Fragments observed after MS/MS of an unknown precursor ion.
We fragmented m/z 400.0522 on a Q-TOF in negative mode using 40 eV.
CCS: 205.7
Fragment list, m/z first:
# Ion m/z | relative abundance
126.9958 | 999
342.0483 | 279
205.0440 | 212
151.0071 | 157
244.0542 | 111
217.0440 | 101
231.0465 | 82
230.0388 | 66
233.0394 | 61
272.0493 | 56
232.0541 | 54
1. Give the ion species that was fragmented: [M-H]-
2. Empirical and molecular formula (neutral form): C19H16ClN3O3S
3. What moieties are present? amide; benzene ring; thiazole; aryl chloride
4. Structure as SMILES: CC(=O)Nc1ccc(-c2csc(NC(=O)COc3ccc(Cl)cc3)n2)cc1
